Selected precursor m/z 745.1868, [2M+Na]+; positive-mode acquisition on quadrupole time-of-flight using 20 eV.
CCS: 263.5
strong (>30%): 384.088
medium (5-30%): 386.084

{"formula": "C18H19NO5S"}
